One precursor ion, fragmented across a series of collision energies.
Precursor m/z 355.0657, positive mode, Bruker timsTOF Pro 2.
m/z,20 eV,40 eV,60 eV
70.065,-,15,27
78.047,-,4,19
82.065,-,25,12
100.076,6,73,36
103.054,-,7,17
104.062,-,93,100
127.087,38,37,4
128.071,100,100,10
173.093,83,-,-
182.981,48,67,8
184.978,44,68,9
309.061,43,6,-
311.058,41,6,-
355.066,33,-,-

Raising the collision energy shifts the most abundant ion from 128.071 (C6H10NO2+) to 104.062 (C8H8+).
1. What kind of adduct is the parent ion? [M+H]+
2. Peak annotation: 309.061 C14H18BrN2O+, 182.981 C8H8Br+, 173.093 C7H13N2O3+, 128.071 C6H10NO2+, 127.087 C6H11N2O+, 104.062 C8H8+, 103.054 C8H7+, 100.076 C5H10NO+
3. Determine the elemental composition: C15H19BrN2O3
4. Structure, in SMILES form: CC(NC(=O)CN1CCCC1C(=O)O)c1ccc(Br)cc1
5. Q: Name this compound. 1-({[1-(4-bromophenyl)ethyl]carbamoyl}methyl)pyrrolidine-2-carboxylic acid
